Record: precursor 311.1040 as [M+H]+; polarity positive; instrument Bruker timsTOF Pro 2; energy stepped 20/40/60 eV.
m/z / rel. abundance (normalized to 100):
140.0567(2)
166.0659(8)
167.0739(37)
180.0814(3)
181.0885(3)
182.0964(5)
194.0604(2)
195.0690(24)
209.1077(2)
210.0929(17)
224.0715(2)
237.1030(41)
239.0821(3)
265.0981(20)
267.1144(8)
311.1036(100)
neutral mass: 310.0954
precursor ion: C17H15N2O4+
neutral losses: CH2O2 (formic acid (or H2O + CO)) to 265.0981
formula: C17H14N2O4
groups: carboxylic acid, amide, benzene ring, pyridine, furan
smiles: CC(NC(=O)c1cc(-c2ccco2)nc2ccccc12)C(=O)O
name: (2R)-2-{[2-(furan-2-yl)quinolin-4-yl]formamido}propanoic acid
